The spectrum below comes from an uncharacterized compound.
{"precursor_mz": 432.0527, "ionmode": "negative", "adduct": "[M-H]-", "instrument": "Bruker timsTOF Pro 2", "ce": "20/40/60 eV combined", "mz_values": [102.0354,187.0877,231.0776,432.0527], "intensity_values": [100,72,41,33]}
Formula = C20H17Cl2N3O4
Smiles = CCCn1nc(C(=O)OCC(=O)Nc2c(Cl)cccc2Cl)c2ccccc2c1=O
